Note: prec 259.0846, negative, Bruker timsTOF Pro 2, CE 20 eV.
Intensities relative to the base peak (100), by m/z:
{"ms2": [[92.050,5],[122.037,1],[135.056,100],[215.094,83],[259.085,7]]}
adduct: [M-H]-
candidate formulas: C9H19ClF2N2S (-2.6 ppm), C12H12N4O3 (+3.6 ppm), C10H14F2N4S (+4.4 ppm), C6H14F2N4O5 (-5.2 ppm); 24 CHNOPSFCl formulas within 10 ppm
formula: C12H12N4O3
neutral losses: CO2 (carbon dioxide) to 215.094
groups: carboxylic acid, amide, pyridine, pyrazole
smiles: Cc1cccc(C(=O)Nc2ccn(CC(=O)O)n2)n1
